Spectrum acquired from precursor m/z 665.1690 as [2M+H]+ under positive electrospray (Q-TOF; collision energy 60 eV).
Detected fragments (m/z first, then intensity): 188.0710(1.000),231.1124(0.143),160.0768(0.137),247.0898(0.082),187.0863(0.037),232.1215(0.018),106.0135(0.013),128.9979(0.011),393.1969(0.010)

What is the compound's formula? C14H15F3N2O2S
Any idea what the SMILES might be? O=C(NCCSC(F)(F)F)c1cccc(N2CCCC2=O)c1
Compound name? 3-(2-oxopyrrolidin-1-yl)-N-{2-[(trifluoromethyl)sulfanyl]ethyl}benzamide
